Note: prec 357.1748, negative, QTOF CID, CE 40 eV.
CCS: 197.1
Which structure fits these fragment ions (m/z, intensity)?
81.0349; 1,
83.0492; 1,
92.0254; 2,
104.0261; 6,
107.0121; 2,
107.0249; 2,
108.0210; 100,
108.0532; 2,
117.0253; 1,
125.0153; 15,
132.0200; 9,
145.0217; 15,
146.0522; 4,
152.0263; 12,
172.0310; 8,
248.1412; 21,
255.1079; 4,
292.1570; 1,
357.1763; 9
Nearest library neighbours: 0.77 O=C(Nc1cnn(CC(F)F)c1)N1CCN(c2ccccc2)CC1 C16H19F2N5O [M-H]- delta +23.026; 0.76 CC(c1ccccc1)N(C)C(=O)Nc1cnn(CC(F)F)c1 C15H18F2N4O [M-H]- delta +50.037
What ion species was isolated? [M-H]-
Based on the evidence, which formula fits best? C16H24F2N4O3
Molecular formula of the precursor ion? C16H23F2N4O3-
Peak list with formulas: 255.1079 C11H13F2N4O-, 152.0263 C6H3FN3O-, 146.0522 C5H6F2N3-, 132.0200 C6H2N3O-
Which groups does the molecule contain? urea, piperidine, pyrazole
Resolved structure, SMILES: O=C(Nc1cnn(CC(F)F)c1)N1CCC(OCC2CCCO2)CC1
